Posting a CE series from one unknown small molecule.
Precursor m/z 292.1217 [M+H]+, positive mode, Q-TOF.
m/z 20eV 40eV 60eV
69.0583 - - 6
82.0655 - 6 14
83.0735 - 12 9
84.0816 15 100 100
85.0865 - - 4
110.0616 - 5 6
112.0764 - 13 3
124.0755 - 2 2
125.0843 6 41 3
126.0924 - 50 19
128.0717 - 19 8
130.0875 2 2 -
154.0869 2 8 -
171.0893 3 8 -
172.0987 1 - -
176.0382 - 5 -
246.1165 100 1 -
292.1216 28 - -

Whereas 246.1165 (C11H20NO3S+) is the most intense fragment under gentle conditions, 84.0816 (C5H10N+) prevails under harsh ones.
- Annotate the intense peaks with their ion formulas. 246.1165 C11H20NO3S+; 128.0717 C6H10NO2+; 126.0924 C7H12NO+; 125.0843 C7H11NO+; 112.0764 C6H10NO+; 84.0816 C5H10N+; 83.0735 C5H9N+; 82.0655 C5H8N+
- Molecular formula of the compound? C12H21NO5S
- Connectivity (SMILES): CC(C)CS(=O)(=O)CC(=O)N1CCC(C)(C(=O)O)C1
